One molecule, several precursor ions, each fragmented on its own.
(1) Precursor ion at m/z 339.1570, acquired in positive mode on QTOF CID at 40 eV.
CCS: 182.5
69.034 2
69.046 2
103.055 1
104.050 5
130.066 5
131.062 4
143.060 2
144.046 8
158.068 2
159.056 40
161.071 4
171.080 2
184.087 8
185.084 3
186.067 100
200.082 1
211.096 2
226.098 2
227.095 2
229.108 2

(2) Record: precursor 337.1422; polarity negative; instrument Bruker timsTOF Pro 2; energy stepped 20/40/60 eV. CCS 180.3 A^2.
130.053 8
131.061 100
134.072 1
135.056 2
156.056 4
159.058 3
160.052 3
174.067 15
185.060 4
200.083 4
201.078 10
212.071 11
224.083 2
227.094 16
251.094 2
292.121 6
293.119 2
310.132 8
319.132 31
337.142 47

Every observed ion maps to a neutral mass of 338.1497 from 339.1570 as [M+H]+, 338.1495 from 337.1422 as [M-H]-.
Write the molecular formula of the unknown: C17H18N6O2
Assign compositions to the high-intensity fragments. from the [M-H]- precursor, 319.132 C17H15N6O-; 310.132 C16H16N5O2-; 227.094 C12H11N4O-; 201.078 C10H9N4O-; 174.067 C9H8N3O-
Structure, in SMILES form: Cc1ccc(-n2cnnc2)c(C(=O)NC2CC(O)C2n2cccn2)c1
Chemical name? N-[(1S,2R,3R)-3-hydroxy-2-(1H-pyrazol-1-yl)cyclobutyl]-5-methyl-2-(4H-1,2,4-triazol-4-yl)benzamide
